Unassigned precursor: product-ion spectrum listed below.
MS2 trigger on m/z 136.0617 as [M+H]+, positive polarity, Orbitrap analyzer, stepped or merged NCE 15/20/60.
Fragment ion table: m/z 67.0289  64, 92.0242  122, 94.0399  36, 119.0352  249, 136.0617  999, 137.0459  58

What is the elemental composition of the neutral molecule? C5H5N5
Where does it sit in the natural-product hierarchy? Alkaloids; Pseudoalkaloids
Identify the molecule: adenine
Any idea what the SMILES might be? Nc1ncnc2nc[nH]c12
